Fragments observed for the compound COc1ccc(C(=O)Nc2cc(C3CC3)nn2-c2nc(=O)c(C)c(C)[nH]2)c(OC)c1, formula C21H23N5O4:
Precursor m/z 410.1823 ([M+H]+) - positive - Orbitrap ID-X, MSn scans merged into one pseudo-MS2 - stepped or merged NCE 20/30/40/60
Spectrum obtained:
mz <- c(51.0229, 65.0385, 77.0384, 79.0177, 79.0541, 92.0255, 94.0412, 95.0490, 105.0446, 107.0126, 109.0646, 122.0361, 135.0439, 150.0310, 165.0546, 168.0418, 221.0203, 249.0150, 410.1823)
intensity <- c(7, 3, 9, 18, 2, 11, 3, 6, 3, 21, 2, 29, 5, 4, 100, 2, 5, 7, 3)
ann <- c(NA, NA, "C6H5+", NA, "C6H7+", "C6H4O+", "C6H6O+", "C6H7O+", "C6H5N2+", NA, "C7H9O+", "C7H6O2+", "C8H7O2+", "C8H6O3+", "C9H9O3+", NA, NA, NA, "C21H24N5O4+")
